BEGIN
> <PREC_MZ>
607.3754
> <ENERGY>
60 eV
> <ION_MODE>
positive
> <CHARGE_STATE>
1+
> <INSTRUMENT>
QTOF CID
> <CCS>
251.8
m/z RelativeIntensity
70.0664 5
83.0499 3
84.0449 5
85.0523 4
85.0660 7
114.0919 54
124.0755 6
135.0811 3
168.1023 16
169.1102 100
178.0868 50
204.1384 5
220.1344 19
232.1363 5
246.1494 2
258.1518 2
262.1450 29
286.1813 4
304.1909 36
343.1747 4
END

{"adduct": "[2M+H]+", "neutral_mass": "303.1834", "formula": "C18H25NO3", "fragments": "304.1909 C18H26NO3+; 262.1450 C15H20NO3+; 178.0868 C10H12NO2+; 169.1102 C9H15NO2+; 114.0919 C6H12NO+", "diagnostic_ions": "70.0664 = pyrrolinium (proline/pyrrolidine immonium)", "smiles": "CC(C)c1ccc(OC2CCN(C3CCOCC3)C2=O)cc1"}
